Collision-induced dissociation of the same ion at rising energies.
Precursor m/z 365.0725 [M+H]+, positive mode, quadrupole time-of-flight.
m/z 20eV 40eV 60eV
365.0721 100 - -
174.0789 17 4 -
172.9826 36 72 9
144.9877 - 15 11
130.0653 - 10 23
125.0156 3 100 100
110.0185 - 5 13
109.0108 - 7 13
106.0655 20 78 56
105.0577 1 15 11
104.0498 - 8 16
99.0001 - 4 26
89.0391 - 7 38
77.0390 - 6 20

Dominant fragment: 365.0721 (C17H18ClN2O3S+) at low energy, 125.0156 (C7H6Cl+) at high energy.
Peak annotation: 174.0789 C10H10N2O+; 172.9826 C7H6ClOS+; 144.9877 C6H6ClS+; 130.0653 C9H8N+; 125.0156 C7H6Cl+; 110.0185 C6H6S+; 109.0108 C6H5S+; 106.0655 C7H8N+. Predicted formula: C17H17ClN2O3S. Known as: 2-chloro-3-methyl-N-(2-oxo-1-phenylpyrrolidin-3-yl)benzene-1-sulfonamide. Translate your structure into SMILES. Cc1cccc(S(=O)(=O)NC2CCN(c3ccccc3)C2=O)c1Cl.
